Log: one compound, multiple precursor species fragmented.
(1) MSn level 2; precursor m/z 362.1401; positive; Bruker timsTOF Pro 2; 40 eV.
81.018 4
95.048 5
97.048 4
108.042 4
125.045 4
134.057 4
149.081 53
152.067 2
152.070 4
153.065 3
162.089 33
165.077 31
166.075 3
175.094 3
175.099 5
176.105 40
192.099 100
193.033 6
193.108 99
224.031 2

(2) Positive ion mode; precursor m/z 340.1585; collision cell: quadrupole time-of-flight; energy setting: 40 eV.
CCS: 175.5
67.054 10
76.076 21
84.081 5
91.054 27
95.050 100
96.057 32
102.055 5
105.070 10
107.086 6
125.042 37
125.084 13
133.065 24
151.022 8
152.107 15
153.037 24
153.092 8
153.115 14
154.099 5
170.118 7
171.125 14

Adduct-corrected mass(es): 339.1509 from 362.1401 as [M+Na]+, 339.1512 from 340.1585 as [M+H]+.
Q: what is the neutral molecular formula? C17H25NO4S
Top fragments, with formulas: from the [M+Na]+ precursor, 193.108 C9H16NNaO2+, 192.099 C9H15NNaO2+, 176.105 C9H15NNaO+, 165.077 C7H12NNaO2+, 162.089 C8H13NNaO+
Inferred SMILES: Cc1ccc(C)c(S(=O)(=O)C2(C(=O)NCCCO)CCCC2)c1
